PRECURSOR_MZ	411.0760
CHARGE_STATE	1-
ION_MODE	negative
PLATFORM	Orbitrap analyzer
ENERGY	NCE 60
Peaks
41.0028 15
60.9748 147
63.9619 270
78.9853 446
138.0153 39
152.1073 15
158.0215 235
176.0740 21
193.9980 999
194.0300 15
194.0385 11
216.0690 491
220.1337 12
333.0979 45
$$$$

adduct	[M-H]-
formula	C16H20ClF3N2O3S
smiles	CS(=O)(=O)N(CC(=O)Nc1cc(C(F)(F)F)ccc1Cl)C1CCCCC1
name	N-[2-chloro-5-(trifluoromethyl)phenyl]-2-[cyclohexyl(methylsulfonyl)amino]acetamide
